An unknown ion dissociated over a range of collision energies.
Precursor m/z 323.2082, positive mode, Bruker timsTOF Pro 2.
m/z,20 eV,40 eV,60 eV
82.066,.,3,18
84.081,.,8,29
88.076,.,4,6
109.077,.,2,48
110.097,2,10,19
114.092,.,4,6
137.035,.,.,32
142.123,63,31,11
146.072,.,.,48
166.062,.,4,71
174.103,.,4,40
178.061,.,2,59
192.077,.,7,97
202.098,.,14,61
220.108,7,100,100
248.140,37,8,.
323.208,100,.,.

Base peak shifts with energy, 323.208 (C16H27N4O3+) first, then 220.108 (C11H14N3O2+) at the top of the ramp.
Which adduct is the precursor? [M+H]+
Which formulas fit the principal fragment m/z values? 248.140 C13H18N3O2+; 220.108 C11H14N3O2+; 202.098 C11H12N3O+; 192.077 C9H10N3O2+; 178.061 C8H8N3O2+; 174.103 C10H12N3+; 166.062 C7H8N3O2+; 146.072 C8H8N3+
Neutral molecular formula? C16H26N4O3
Proposed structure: CCOC(=O)c1cnc(NC2CCCN(CCOC)C2)nc1C
